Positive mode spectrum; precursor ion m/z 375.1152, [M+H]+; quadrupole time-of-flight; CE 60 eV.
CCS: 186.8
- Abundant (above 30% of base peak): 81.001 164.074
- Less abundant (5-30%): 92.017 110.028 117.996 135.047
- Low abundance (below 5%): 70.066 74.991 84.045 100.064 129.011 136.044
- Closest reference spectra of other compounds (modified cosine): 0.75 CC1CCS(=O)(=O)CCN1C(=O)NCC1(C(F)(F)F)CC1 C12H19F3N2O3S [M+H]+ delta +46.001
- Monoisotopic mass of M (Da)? 374.1067
- Formula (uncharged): C16H23ClN2O4S
- Which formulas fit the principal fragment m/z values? 164.074 C6H14NO2S+, 135.047 C5H11O2S+, 117.996 C3H4NO2S+, 100.064 C4H8N2O+, 92.017 C2H6NOS+, 81.001 CH5O2S+, 74.991 C2H3OS+, 70.066 C4H8N+
- What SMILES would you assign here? C1CS(=O)(=O)CCN(C(=O)NCC(C)Oc2ccc(Cl)cc2)C1C
